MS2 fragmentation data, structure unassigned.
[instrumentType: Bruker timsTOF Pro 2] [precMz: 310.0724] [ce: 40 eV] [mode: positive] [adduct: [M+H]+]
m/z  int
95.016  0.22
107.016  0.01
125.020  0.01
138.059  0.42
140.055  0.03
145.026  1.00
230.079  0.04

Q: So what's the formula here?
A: C12H14F3NO3S
Q: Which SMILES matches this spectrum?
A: CN(CCS(C)(=O)=O)C(=O)Cc1cc(F)c(F)cc1F
Q: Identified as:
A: N-(2-methanesulfonylethyl)-N-methyl-2-(2,4,5-trifluorophenyl)acetamide
